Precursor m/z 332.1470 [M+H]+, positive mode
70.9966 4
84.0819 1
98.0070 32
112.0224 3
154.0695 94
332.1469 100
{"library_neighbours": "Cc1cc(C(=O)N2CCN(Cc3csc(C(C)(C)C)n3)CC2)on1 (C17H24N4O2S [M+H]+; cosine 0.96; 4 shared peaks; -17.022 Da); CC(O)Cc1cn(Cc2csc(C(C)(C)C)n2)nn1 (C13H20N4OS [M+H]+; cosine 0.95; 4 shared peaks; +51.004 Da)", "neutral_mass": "331.1388", "candidate_formulas": "C14H25N3O2S2 (+2.7 ppm), C10H25N3O7S (-4.8 ppm), C16H23F2NO2S (-6.1 ppm); 48 CHNOPSFCl formulas within 10 ppm", "formula": "C14H25N3O2S2", "fragments": "154.0695 C8H12NS+, 98.0070 C4H4NS+", "smiles": "CC(C)(C)c1nc(CNC2CCN(S(C)(=O)=O)CC2)cs1", "instrument": "Bruker timsTOF Pro 2", "collision_energy": "stepped 20/40/60 eV", "ccs": "175.8"}
